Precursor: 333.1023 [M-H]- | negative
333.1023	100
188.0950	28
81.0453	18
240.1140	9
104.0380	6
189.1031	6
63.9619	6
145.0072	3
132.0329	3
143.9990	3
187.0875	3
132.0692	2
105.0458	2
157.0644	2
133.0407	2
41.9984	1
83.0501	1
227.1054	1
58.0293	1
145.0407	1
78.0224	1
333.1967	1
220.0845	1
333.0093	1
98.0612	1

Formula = C15H18N4O3S
Smiles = Cn1cc(S(=O)(=O)Nc2ccc(N3CCCCC3=O)cc2)cn1
Instrument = Orbitrap ID-X, MSn scans merged into one pseudo-MS2
Collision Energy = stepped or merged NCE 20/40/45/60
